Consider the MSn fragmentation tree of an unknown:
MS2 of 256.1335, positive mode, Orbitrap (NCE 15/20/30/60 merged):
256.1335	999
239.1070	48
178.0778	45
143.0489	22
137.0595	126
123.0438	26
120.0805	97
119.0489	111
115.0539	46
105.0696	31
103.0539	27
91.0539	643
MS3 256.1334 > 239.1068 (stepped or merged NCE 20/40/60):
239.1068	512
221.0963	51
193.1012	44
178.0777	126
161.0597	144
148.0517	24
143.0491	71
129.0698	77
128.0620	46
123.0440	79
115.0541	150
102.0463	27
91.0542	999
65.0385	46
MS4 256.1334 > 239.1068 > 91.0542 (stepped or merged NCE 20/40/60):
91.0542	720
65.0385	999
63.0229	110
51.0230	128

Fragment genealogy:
C16H18NO2+ -(H3N)-> C16H15O2+ -(C9H8O2)-> C7H7+
The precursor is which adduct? [M+H]+. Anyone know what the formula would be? C16H17NO2. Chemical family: Organoheterocyclic compounds > Benzazepines. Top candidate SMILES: c1(C2CNCCc3cc(O)c(O)cc32)ccccc1.
